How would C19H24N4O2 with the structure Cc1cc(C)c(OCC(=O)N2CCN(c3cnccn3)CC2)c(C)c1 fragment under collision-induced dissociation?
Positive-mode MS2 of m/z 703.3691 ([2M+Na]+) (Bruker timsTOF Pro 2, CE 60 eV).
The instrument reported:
s (over 30%): [363.179 [C19H24N4NaO2+]]
m (5 to 30%): [130.037 [C5H5N3Na+], 158.071]
w (up to 5%): [157.062 [C9H10NaO+], 229.107]
Ion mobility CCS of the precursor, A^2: 285.1
